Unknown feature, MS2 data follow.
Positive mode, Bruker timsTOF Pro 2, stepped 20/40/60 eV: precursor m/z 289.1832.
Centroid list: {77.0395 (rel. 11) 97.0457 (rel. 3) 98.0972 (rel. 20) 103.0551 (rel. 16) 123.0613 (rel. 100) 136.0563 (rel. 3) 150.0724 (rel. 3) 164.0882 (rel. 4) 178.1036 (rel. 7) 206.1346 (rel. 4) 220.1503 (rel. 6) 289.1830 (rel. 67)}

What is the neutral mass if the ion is [M+H]+? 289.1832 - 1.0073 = 288.1759 Da.
Got 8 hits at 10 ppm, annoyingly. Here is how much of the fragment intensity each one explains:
C15H28O3S 0.0 ppm, 15%
C13H22F2N4O -0.8 ppm, 79%
C16H21FN4 +3.1 ppm, 100%
C13H25FN4S -8.6 ppm, 76%
C11H24N6OS +9.3 ppm, 23%
Fragment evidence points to C16H21FN4; deviation +3.1 ppm, 8 rings plus double bonds.
Fragment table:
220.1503 C14H19FN+, loss of C2H3N3
206.1346 C13H17FN+, loss of C3H5N3
178.1036 C11H13FN+, loss of C5H9N3
123.0613 C8H8F+, loss of C8H14N4
103.0551 C8H7+, loss of C8H15FN4
98.0972 C6H12N+, loss of C10H10FN3
77.0395 C6H5+, loss of C10H17FN4; phenyl
Annotation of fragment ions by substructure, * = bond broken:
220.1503 *CC1CCCN(Cc2cc(F)ccc2C)C1
206.1346 *C1CCCN(Cc2cc(F)ccc2C)C1
123.0613 *Cc1cc(F)ccc1C
103.0551 *Cc1cc(*)ccc1C
All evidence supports C16H21FN4 with the connectivity Cc1ccc(F)cc1CN1CCCC(Cn2ccnn2)C1.
